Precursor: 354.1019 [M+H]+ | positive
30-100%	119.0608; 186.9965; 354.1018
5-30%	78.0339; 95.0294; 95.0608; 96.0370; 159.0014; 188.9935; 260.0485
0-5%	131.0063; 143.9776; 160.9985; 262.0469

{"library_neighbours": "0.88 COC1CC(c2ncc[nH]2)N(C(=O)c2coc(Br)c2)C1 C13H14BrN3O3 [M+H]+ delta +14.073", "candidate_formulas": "C16H17ClFN3O3 (+1.1 ppm), C12H15F4N5OS (+3.6 ppm), C9H11F4N9O2 (-7.3 ppm), C9H22ClFN3O6P (+7.8 ppm), C14H25ClNO3PS (-9.9 ppm); 98 CHNOPSFCl formulas within 10 ppm", "formula": "C16H17ClFN3O3", "smiles": "COc1cc(Cl)c(F)c(C(=O)N2CC(OC)CC2c2ncc[nH]2)c1", "name": "2-[(4R)-1-(3-chloro-2-fluoro-5-methoxybenzoyl)-4-methoxypyrrolidin-2-yl]-1H-imidazole", "instrument": "Bruker timsTOF Pro 2", "collision_energy": "stepped 20/40/60 eV", "ccs": "180.9"}
